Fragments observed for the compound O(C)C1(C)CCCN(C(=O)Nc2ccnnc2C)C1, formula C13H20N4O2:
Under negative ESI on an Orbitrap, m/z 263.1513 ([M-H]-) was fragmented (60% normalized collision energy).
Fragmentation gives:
m/z (Th):
41.9981, 65.0140, 65.9980, 93.0452, 108.0563, 134.0355
abundance:
1.00, 0.12, 0.14, 0.09, 0.79, 0.35
ion:
CNO-, C3HN2-, C3NO-, C5H5N2-, C5H6N3-, C6H4N3O-
